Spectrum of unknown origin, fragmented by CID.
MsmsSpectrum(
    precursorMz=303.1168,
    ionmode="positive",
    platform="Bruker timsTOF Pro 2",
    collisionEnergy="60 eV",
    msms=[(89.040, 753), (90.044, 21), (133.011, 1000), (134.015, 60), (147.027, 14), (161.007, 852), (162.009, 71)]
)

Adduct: [M+H]+
Formula: C16H18N2O2S
Smiles: CC(=O)N1CCC(CNC(=O)c2csc3ccccc23)C1
